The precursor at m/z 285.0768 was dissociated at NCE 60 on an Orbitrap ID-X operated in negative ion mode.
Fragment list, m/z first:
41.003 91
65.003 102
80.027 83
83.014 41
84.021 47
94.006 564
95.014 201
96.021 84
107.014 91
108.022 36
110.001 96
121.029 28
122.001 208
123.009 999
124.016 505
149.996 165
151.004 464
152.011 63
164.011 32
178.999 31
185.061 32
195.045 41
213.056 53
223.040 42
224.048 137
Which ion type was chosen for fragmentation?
[M-H]-
Chemical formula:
C16H14O5
Biosynthetic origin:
Shikimates and Phenylpropanoids; Flavonoids
What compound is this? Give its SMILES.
COc1cc2c(cc1O)OC(c1ccccc1)C(O)C2=O
What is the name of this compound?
7-Hydroxy-6-methoxydihydroflavonol
What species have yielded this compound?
Dalbergia ecastaphyllum
